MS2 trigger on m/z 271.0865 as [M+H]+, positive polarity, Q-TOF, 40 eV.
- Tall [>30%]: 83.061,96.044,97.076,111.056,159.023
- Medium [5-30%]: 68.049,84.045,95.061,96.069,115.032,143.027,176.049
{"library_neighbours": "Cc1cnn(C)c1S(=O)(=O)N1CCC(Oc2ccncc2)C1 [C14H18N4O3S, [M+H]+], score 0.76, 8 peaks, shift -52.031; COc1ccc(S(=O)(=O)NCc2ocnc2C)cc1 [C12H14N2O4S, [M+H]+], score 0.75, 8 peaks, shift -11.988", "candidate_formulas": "C10H14N4O3S (+2.1 ppm), C7H15FN4O4S (-2.1 ppm), C12H15ClF4 (-2.3 ppm), C9H17Cl2FN4 (-8.2 ppm), C10H17ClF2N2S (+8.6 ppm); 30 CHNOPSFCl formulas within 10 ppm", "formula": "C10H14N4O3S", "groups": "sulfonamide, pyrazole", "smiles": "Cc1nn(C)cc1S(=O)(=O)NCc1ocnc1C", "name": "1,3-dimethyl-N-[(4-methyl-1,3-oxazol-5-yl)methyl]-1H-pyrazole-4-sulfonamide"}
